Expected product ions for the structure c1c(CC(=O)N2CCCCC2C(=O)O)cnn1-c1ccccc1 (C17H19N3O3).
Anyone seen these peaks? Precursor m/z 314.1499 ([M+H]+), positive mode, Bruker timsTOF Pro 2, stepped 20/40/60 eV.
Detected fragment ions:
HIGH (> 30 %)	130.0776,157.0770 [C10H9N2+],203.0824 [C11H11N2O2+],314.1501 [C17H20N3O3+]
MID (5–30 %)	84.0814 [C5H10N+],128.0522 [C9H6N+],185.0717 [C11H9N2O+]
LOW (≤ 5 %)	77.0390 [C6H5+],103.0550,104.0505 [C7H6N+],117.0583 [C8H7N+],140.0504 [C10H6N+]
